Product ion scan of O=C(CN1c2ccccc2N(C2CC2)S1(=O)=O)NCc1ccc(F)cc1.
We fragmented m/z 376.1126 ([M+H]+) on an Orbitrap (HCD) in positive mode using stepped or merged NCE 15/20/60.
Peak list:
large [30-100%]: 109.0444 [C7H6F+] | medium [5-30%]: 284.1199 [C16H15FN3O+], 267.1294, 159.0914 [C10H11N2+], 119.0599 [C7H7N2+], 312.1510 [C18H19FN3O+], 241.1136 [C15H14FN2+] | small [0-5%]: 133.0758 [C8H9N2+], 171.0918 [C11H11N2+]
